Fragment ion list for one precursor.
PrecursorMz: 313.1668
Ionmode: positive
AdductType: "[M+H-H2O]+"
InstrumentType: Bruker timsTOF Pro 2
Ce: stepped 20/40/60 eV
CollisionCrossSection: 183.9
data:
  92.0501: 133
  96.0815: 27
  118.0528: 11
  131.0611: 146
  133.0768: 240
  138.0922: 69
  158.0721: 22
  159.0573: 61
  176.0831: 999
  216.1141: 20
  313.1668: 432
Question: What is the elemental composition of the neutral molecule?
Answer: C17H22N4O3
Question: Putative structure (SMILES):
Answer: Cc1ncoc1C(=O)N1CC2CCCC2(c2nc(C(C)C)no2)C1
